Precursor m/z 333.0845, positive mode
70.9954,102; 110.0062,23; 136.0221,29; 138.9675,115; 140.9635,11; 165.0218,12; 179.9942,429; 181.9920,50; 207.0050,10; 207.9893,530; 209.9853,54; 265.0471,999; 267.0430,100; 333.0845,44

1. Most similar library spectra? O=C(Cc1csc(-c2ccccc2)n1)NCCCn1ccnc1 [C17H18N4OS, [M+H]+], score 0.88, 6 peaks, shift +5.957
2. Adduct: [M+H]+
3. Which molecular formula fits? C15H16N4OS2
4. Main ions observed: 265.0471 C12H13N2OS2+, 207.9893 C9H6NOS2+, 179.9942 C8H6NS2+
5. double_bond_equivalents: 10
6. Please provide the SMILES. Cc1nc(-c2ccsc2)sc1C(=O)NC(C)Cn1ccnc1
7. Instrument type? Bruker timsTOF Pro 2
8. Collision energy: stepped 20/40/60 eV
9. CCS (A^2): 183.4
